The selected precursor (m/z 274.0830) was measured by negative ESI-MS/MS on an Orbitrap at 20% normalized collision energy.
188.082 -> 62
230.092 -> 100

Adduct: [M-H]-
Formula: C13H13N3O4
Fragments: 188.082 C10H10N3O-
Class: Organoheterocyclic compounds > Diazanaphthalenes > Benzodiazines
Smiles: OC(=O)CC(=O)NC(C)c1nc(=O)c2ccccc2[nH]1
